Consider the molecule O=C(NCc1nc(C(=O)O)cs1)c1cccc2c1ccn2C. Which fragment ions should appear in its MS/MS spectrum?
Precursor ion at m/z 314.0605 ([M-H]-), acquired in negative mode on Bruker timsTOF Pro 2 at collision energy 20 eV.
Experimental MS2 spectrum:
#1 {71.9917, 0.032}
#2 {112.0080, 0.022}
#3 {197.0725, 0.058}
#4 {229.0444, 0.384}
#5 {236.0829, 0.026}
#6 {242.0747, 0.027} <C13H12N3S->
#7 {270.0708, 1.000} <C14H12N3OS->
CCS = 177.4
